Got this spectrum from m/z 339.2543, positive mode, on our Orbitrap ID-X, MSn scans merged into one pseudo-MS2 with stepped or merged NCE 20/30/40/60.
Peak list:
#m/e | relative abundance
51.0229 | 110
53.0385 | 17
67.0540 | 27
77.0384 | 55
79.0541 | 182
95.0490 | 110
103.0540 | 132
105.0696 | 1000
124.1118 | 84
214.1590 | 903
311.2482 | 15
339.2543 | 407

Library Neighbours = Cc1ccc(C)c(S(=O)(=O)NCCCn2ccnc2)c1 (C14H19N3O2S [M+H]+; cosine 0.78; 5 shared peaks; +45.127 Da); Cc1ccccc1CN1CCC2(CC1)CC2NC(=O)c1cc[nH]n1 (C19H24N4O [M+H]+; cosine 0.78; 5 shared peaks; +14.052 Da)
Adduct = [M+H]+
Neutral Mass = 338.2470
Candidate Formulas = C21H30N4 (-0.1 ppm), C13H34N6O2S (+1.9 ppm), C18H31FN4O (-3.4 ppm), C18H36F2OS (+4.5 ppm); 7 CHNOPSFCl formulas within 5 ppm
Formula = C21H30N4
Fragments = 214.1590 C15H20N+; 105.0696 C8H9+; 103.0540 C8H7+; 79.0541 C6H7+; 51.0229 C4H3+
Smiles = CC(C)(C)c1cn(C2CC3CCC(C2)N3CCc2ccccc2)nn1
